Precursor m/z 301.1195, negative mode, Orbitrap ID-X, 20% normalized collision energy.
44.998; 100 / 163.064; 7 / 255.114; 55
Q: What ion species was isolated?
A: [M+HCOO]-
Q: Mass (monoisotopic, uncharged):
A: 256.1212
Q: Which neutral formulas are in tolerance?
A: C6H18FN6O2P (0.0 ppm), C15H16N2O2 (+0.5 ppm), C12H20ClF3 (+2.9 ppm), C7H20N4O4S (+3.0 ppm), C9H22Cl2N4 (-3.3 ppm); 10 CHNOPSFCl formulas within 5 ppm
Q: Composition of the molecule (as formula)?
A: C15H16N2O2
Q: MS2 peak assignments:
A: 255.114 C15H15N2O2-; 163.064 C9H9NO2-
Q: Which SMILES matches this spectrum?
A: CCC(=O)Nc1cccc(OCc2cccnc2)c1
